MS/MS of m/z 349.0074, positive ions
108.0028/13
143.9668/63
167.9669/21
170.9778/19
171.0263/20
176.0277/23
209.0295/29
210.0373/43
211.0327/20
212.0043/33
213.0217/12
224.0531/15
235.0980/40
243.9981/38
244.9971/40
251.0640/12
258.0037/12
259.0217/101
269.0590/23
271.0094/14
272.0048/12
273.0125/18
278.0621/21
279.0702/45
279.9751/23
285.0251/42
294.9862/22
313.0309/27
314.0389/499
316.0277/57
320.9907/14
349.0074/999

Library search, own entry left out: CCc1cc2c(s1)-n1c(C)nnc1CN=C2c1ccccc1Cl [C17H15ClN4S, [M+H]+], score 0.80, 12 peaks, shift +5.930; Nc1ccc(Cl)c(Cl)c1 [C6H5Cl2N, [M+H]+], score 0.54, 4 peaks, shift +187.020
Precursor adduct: [M+H]+
Candidate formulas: C15H10Cl2N4S (-0.6 ppm), C7H5ClF4N6O4 (+1.2 ppm), C12H10ClF5O2S (-2.6 ppm); 71 CHNOPSFCl formulas within 5 ppm
MolecularFormula: C15H10Cl2N4S
For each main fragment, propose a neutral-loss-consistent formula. 314.0389 C15H11ClN4S+; 279.0702 C15H11N4S+; 212.0043 C8H7ClN3S+; 143.9668 C5H3ClNS+
Moieties: benzene ring; thiophene; aryl chloride
Which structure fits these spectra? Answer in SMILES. Cc1nnc2n1-c1sc(Cl)cc1C(c1ccccc1Cl)=NC2
MS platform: Orbitrap ID-X
Which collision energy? merged NCE 20/45/60
